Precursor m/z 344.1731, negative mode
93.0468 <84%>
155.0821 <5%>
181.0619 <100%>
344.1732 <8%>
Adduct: [M-H]-
Candidate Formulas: C17H23N5O3 (+0.8 ppm), C13H27F3N3O2P (+3.1 ppm), C13H27N7S2 (+10.0 ppm); 37 CHNOPSFCl formulas within 10 ppm
Formula: C17H23N5O3
Groups: urea, pyridine
Smiles: CC(C)c1noc(C(NC(=O)Nc2cccnc2)C2CCOCC2)n1
Instrument: Bruker timsTOF Pro 2
Collision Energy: 20/40/60 eV combined
Ccs: 193.0
